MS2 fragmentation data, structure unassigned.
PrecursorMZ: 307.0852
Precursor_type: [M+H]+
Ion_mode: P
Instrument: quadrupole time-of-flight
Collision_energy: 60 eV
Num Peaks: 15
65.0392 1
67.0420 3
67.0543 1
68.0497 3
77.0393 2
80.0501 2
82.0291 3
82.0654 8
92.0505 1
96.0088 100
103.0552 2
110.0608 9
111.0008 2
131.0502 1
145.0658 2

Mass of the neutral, [M+H]+ basis: 307.0852 - 1.0073 = 306.0779 Da
Accurate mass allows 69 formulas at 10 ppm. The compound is C15H15ClN2O3 (+2.6 ppm, 9 rings plus double bonds).
Can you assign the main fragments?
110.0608 C6H8NO+, loss of C9H8ClNO2
96.0088 C4H2NO2+, loss of C11H14ClNO
82.0654 C5H8N+, loss of C10H8ClNO3
68.0497 C4H6N+, loss of C11H10ClNO3
67.0420 C4H5N+, loss of C11H11ClNO3
Each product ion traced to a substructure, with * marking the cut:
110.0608 *C(=O)N1CCC(*)CC1
96.0088 *C(=O)c1ccon1
82.0654 *C1CCN(*)CC1
Record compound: 4-(2-chlorophenoxy)-1-(1,2-oxazole-3-carbonyl)piperidine [C15H15ClN2O3] O=C(c1ccon1)N1CCC(Oc2ccccc2Cl)CC1
